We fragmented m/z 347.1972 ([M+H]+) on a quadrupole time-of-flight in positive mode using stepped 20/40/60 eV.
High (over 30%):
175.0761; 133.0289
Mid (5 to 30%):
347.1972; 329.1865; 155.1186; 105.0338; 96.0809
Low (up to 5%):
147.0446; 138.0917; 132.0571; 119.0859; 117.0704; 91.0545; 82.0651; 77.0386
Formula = C19H26N2O4
Smiles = C1CN(C(=O)c2cccc3c2OCC3(C)C)CC(O)(CC(=O)NC)C1
